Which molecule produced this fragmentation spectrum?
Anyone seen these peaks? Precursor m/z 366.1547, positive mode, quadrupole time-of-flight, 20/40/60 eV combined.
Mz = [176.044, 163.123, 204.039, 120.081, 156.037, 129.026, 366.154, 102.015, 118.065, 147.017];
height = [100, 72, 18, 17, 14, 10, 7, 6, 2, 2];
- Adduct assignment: [M+H]+
- Proposed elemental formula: C17H18F3N5O
- Identify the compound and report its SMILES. C1CN(C(=O)CNc2nccc(C(F)(F)F)n2)CCN1c1ccccc1
